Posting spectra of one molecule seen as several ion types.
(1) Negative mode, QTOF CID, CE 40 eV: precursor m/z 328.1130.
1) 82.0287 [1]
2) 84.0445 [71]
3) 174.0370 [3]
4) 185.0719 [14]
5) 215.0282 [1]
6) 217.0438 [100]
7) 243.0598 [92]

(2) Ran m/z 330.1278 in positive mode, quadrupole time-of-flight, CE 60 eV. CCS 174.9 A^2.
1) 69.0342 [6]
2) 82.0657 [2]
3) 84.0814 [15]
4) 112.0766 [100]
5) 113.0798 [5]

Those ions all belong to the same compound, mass 329.1203 from 328.1130 as [M-H]-, 329.1205 from 330.1278 as [M+H]+.
What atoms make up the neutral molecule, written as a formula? C17H19N3O2S
Main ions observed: from the [M+H]+ precursor, 112.0766 C6H10NO+, 84.0814 C5H10N+, 69.0342 C4H5O+
Assigned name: 5-methyl-2-{[2-(2-oxopyrrolidin-1-yl)ethyl]sulfanyl}-6-phenyl-1,4-dihydropyrimidin-4-one
Give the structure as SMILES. Cc1c(-c2ccccc2)[nH]c(SCCN2CCCC2=O)nc1=O
